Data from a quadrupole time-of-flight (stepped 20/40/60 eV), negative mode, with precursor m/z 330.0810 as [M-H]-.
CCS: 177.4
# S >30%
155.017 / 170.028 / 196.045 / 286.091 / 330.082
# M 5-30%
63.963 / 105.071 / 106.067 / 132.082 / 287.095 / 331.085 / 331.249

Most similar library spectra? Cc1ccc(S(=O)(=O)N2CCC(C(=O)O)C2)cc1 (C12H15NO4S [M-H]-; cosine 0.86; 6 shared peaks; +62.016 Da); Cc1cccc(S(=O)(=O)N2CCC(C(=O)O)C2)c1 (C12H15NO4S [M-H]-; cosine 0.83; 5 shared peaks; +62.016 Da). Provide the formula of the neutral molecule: C17H17NO4S. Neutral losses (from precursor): CO2 (carbon dioxide) to 286.091. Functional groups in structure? carboxylic acid, sulfonamide, benzene ring. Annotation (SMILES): Cc1ccc(S(=O)(=O)NCC2Cc3ccccc32)cc1C(=O)O.
